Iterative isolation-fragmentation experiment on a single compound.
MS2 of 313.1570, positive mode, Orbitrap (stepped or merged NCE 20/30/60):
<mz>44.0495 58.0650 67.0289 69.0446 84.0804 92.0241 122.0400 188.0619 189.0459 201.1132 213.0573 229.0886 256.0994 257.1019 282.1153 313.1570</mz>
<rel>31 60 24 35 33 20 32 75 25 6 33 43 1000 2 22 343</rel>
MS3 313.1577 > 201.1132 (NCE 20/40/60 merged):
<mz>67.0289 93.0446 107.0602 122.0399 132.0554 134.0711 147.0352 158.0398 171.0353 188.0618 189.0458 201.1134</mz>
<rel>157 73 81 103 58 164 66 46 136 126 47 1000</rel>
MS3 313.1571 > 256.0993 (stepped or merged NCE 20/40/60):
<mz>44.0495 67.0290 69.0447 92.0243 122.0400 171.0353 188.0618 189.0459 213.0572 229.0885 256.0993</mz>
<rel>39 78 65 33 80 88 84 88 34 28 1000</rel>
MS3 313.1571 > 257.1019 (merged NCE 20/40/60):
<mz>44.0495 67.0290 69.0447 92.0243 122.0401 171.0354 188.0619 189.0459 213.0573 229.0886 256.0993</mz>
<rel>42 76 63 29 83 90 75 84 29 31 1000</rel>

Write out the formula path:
C16H18FN6+ -(C3H7N)-> C13H11FN5+
ADDUCT	[M+H]+
FORMULA	C16H17FN6
SMILES	CN1CCN(c2nc(N)c(C#N)c(-c3ccc(F)cc3)n2)CC1
